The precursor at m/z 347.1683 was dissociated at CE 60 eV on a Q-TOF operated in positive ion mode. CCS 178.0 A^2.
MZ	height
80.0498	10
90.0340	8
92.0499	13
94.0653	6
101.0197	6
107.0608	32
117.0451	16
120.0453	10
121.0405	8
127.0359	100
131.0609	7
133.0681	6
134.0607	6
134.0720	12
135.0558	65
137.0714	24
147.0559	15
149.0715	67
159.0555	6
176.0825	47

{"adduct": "[M+H]+", "formula": "C18H20F2N4O", "smiles": "CCN(Cc1nc(N)c2c(C)c(C)oc2n1)Cc1c(F)cccc1F"}
